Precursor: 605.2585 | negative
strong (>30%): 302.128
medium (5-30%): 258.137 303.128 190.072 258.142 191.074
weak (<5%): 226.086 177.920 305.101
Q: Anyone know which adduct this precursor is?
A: [2M-H]-
Q: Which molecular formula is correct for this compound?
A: C14H17N5O3
Q: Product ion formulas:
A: 258.137 C13H16N5O-
Q: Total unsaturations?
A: 9
Q: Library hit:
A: 2-[4-(1-cyclopentyl-1H-pyrazole-3-amido)-1H-pyrazol-1-yl]acetic acid
Q: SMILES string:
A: O=C(O)Cn1cc(NC(=O)c2ccn(C3CCCC3)n2)cn1
Q: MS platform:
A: Bruker timsTOF Pro 2
Q: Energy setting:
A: stepped 20/40/60 eV
Q: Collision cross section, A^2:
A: 241.6
